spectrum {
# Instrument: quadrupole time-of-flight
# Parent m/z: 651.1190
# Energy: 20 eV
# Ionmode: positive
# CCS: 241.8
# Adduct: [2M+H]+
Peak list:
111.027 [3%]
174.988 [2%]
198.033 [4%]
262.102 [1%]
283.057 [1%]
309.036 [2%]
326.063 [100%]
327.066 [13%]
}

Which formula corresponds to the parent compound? C13H15N3O3S2. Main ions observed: 198.033 C7H8N3O2S+, 111.027 C6H7S+. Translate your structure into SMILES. CCc1ccc(S(=O)(=O)Nc2cccc(NC(N)=O)c2)s1. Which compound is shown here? [3-(5-ethylthiophene-2-sulfonamido)phenyl]urea.
